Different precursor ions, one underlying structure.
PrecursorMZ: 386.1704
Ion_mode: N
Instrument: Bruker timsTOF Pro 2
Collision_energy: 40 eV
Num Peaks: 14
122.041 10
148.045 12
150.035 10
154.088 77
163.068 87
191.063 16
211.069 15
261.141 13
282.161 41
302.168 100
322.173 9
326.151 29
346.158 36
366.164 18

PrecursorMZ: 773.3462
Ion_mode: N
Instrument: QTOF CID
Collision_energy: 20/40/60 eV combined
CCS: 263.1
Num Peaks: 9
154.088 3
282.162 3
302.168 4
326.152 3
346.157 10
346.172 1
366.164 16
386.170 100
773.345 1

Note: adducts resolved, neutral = 387.1777 from 386.1704 as [M-H]-; 387.1767 from 773.3462 as [2M-H]-.
Q: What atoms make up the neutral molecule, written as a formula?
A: C18H24F3N3O3
Q: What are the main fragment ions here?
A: from the [M-H]- precursor, 346.158 C18H21FN3O3-, 326.151 C18H20N3O3-, 282.161 C17H20N3O-, 163.068 C9H8FN2-, 154.088 C8H12NO2-
Q: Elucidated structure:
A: Cc1nn(CC(F)(F)F)c(C)c1C(C)C(=O)N1CCCC2(CC2C(=O)O)C1
